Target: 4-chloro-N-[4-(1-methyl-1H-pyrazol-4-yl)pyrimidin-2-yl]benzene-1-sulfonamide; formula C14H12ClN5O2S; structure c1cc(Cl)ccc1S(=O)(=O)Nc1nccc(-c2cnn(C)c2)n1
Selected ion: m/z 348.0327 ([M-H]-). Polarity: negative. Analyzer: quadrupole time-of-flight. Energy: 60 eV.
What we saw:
m/z:89.0140; ab:0.454 / m/z:90.0088; ab:0.250; assignment:C4N3-
m/z:92.0250; ab:0.450; assignment:C4H2N3- / m/z:106.0405; ab:0.197
m/z:111.0004; ab:0.115; assignment:C6H4Cl- / m/z:126.0118; ab:0.088
m/z:126.9954; ab:0.093 / m/z:131.0359; ab:0.433
m/z:132.0447; ab:0.218 / m/z:143.0358; ab:0.085; assignment:C7H3N4-
m/z:147.0674; ab:0.169; assignment:C7H7N4- / m/z:150.0118; ab:0.108
m/z:151.0061; ab:0.433 / m/z:158.0467; ab:0.136; assignment:C7H4N5-
m/z:166.0177; ab:0.086 / m/z:172.0625; ab:0.379; assignment:C8H6N5-
m/z:174.9624; ab:0.106; assignment:C6H4ClO2S- / m/z:175.0064; ab:0.146
m/z:214.9687; ab:0.689 / m/z:241.0281; ab:1.000
Collision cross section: 176.5
